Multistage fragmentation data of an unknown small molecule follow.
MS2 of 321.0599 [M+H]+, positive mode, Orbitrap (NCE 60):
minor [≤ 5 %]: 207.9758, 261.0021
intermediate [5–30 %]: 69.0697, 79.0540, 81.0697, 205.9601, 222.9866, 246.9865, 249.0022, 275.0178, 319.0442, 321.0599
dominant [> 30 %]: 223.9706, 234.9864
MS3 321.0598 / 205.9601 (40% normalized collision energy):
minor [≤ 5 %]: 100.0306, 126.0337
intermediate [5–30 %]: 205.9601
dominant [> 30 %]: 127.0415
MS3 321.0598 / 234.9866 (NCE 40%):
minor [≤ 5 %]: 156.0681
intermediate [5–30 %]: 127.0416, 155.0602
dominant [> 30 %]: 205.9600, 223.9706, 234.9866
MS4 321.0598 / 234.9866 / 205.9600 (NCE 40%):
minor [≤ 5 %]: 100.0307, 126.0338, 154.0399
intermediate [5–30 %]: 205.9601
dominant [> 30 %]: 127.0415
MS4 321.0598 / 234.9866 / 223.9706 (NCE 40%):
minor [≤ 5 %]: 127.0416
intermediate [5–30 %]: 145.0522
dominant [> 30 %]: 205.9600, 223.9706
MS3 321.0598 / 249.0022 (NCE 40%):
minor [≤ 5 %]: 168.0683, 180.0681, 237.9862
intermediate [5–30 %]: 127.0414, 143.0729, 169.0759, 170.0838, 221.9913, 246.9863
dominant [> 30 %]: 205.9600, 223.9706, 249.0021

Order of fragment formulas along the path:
C15H18BrN2O+, minus C6H13NO gives C9H5BrN+
C15H18BrN2O+, minus C5H10O gives C10H8BrN2+, minus CH3N gives C9H5BrN+
C15H18BrN2O+, minus C4H8O gives C11H10BrN2+
- Anyone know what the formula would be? C15H17BrN2O
- What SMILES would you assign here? OCC1CCN(c2ccc3ccc(Br)cc3n2)CC1
